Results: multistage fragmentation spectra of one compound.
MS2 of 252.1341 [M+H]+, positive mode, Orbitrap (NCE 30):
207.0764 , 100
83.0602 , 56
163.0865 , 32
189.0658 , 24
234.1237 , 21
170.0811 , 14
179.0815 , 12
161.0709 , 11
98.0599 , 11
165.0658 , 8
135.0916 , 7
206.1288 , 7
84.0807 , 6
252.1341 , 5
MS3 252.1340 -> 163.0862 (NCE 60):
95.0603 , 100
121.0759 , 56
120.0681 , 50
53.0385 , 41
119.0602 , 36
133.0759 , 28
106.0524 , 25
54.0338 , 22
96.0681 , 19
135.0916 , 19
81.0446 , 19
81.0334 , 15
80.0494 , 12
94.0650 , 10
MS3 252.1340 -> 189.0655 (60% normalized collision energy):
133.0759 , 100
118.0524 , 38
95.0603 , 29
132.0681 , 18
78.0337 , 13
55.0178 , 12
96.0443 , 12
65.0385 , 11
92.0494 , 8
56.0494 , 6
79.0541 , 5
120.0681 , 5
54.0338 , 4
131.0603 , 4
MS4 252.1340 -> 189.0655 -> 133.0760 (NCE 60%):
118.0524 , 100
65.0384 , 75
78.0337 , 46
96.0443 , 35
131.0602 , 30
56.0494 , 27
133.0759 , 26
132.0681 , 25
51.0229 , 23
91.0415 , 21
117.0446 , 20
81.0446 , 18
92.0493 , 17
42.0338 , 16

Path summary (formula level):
C12H18N3O3+ -(C3H7NO2)-> C9H11N2O+
C12H18N3O3+ -(C2H9NO)-> C10H9N2O2+ -(C2O2)-> C8H9N2+
- Write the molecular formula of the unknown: C12H17N3O3
- Deduced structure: C(=O)(O)C1CCC(=O)N(CC)C1c1nccn1C
